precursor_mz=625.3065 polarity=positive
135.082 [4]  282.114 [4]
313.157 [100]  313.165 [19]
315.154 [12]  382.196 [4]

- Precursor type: [2M+H]+
- Molecular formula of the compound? C15H24N2O3S
- Which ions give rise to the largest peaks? 313.157 C15H25N2O3S+; 282.114 C14H20NO3S+
- SMILES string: CNCC1CCCN(S(=O)(=O)c2cc(C)ccc2OC)C1
- Which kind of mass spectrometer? Bruker timsTOF Pro 2
- Which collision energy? 40 eV
- CCS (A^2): 245.4
